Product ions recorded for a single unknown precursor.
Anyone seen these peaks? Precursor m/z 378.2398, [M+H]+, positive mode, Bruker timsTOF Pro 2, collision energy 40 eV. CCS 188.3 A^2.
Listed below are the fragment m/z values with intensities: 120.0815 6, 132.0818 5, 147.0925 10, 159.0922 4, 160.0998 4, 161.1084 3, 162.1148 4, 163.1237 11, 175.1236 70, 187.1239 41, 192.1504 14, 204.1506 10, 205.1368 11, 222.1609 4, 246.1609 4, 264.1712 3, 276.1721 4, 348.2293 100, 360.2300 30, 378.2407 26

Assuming [M+H]+, subtracting the adduct gives 378.2398 - 1.0073 = 377.2325 Da for the neutral.
33 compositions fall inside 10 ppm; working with C20H31N3O4 (+2.8 ppm; RDBE 7).
Breaking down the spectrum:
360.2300 C20H30N3O3+, loss of water (H2O)
348.2293 C19H30N3O3+, loss of formaldehyde (CH2O)
192.1504 C11H18N3+, loss of C9H14O4
187.1239 C12H15N2+, loss of C8H17NO4
175.1236 C11H15N2+, loss of C9H17NO4
Record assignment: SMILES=CCn1cnc2c1CCN(C(=O)CCOCC1CCCO1)C21CCOCC1; formula=C20H31N3O4
